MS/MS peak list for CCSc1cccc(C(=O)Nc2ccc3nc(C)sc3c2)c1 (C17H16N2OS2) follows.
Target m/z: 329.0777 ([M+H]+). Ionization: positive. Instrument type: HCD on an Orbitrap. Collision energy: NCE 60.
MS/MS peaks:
+++ >30%	137.0056
++ 5-30%	135.9978, 155.0525, 165.0369, 166.0322, 191.0274, 299.0309, 300.0388
